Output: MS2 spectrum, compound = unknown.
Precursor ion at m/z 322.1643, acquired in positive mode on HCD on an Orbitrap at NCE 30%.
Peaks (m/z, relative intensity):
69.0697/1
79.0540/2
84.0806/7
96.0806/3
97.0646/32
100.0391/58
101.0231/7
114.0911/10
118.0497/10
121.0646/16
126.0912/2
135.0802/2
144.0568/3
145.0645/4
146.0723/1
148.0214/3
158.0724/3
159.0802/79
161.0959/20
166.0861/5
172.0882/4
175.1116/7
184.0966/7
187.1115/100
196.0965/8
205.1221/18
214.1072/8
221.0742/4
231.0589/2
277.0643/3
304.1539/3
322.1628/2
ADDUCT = [M+H]+
FORMULA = C17H23NO5
GROUPS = carboxylic acid; amide; methoxy; benzene ring
SMILES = COc1ccc(C2(CNC(=O)CCC(=O)O)CCOCC2)cc1
